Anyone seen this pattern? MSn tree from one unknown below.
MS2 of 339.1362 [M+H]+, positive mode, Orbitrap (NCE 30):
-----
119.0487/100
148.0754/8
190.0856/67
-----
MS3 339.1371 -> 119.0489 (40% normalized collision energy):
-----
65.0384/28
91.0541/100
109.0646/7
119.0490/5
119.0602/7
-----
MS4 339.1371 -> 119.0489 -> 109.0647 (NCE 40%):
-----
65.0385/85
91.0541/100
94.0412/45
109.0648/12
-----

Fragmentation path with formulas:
C16H23N2O4S+ -(C8H16N2O3S)-> C8H7O+
- Which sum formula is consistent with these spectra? C16H22N2O4S
- Can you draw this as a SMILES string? c1cc(C)ccc1C(=O)NCCC(=O)NC(CCSC)C(=O)O
